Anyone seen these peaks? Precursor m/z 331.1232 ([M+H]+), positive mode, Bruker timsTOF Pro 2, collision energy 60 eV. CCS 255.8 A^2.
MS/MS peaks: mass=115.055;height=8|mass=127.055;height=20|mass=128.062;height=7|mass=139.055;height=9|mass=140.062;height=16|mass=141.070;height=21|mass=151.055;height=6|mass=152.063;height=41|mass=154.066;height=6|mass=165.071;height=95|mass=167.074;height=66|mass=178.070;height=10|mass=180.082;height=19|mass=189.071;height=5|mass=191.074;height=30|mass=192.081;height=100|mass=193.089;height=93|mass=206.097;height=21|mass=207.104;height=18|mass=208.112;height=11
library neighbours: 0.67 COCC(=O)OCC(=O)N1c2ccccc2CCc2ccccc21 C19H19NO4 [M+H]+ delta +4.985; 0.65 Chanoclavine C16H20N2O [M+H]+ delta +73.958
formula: C16H18N4O2S
smiles: n1(-c2cccc3ccccc23)cc(C(C)(C)NS(C)(=O)=O)nn1
